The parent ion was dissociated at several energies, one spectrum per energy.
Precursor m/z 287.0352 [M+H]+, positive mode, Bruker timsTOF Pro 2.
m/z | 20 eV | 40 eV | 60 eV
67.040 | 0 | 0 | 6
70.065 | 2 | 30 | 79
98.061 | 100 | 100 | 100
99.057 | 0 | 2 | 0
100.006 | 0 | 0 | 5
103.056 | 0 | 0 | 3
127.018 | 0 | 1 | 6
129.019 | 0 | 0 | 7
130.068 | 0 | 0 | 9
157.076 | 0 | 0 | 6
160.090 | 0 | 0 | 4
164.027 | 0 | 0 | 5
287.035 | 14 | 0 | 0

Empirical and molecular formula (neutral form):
C12H12Cl2N2O2
Elucidated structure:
O=C1CCCC(C(=O)Nc2cc(Cl)cc(Cl)c2)N1
